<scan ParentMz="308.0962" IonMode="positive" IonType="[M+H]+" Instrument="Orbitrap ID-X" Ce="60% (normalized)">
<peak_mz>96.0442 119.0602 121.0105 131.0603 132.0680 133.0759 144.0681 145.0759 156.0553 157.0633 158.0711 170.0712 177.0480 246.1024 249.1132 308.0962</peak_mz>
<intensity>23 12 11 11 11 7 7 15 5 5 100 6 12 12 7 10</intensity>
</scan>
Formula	C16H13N5S
Smiles	Cc1nc2ccccn2c1-c1n[nH]c(=S)n1-c1ccccc1
Name	5-(2-methylimidazo[1,2-a]pyridin-3-yl)-4-phenyl-4H-1,2,4-triazole-3-thiol
